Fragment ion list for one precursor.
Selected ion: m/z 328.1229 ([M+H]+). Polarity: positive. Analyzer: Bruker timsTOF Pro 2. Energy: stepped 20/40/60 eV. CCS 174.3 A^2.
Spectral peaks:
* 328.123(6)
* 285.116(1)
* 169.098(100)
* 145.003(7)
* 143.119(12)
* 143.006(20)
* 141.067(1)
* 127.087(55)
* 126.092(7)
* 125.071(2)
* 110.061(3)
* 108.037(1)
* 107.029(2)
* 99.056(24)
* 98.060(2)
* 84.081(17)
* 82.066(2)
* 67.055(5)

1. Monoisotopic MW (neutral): 327.1150
2. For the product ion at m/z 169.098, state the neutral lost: C7H7ClFN
3. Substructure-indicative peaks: 84.081 = tetrahydropyridinium (piperidine type)
4. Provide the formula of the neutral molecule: C15H19ClFN3O2
5. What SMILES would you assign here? CC(=O)NC1CCN(C(=O)NCc2ccc(F)c(Cl)c2)CC1
